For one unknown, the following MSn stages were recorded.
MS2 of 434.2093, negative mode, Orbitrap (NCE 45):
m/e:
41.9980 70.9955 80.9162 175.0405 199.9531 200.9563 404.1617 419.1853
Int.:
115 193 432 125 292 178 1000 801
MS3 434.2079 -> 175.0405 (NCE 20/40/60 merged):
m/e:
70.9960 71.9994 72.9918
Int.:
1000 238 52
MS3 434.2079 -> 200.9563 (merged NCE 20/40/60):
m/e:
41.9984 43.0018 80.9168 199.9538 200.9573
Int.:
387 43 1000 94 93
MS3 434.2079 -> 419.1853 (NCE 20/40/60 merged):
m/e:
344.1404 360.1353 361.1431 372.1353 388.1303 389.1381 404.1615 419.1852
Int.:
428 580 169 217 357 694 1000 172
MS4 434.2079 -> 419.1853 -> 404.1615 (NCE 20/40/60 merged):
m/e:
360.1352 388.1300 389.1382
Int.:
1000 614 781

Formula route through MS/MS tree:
C25H28N3O4- -(CH3)-> C24H25N3O4- -(CH3)-> C23H22N3O4-
1. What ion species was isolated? [M-H]-
2. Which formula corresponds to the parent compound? C25H29N3O4
3. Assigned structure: COc1ccc(Nc2cc(C(=O)N3CCCC(C)C3)nc3cc(OC)c(OC)cc23)cc1
4. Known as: 6,7-DIMETHOXY-N-(4-METHOXYPHENYL)-2-(3-METHYLPIPERIDINE-1-CARBONYL)QUINOLIN-4-AMINE
